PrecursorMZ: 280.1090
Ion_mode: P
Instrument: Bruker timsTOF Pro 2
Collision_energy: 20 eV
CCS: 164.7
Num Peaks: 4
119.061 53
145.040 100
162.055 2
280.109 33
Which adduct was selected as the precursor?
[M+H]+
Proposed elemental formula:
C16H13N3O2
Formula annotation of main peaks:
145.040 C8H5N2O+; 119.061 C7H7N2+
Annotated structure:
O=C(Nc1cccc2c1CCO2)c1cnn2ccccc12
